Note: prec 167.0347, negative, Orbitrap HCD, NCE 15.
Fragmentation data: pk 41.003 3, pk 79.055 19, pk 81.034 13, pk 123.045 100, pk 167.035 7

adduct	[M-H]-
neutral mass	168.0423
formula	C8H8O4
class	Carboxylic acids and derivatives
smiles	Cc1cc(=O)oc(C)c1C(=O)O
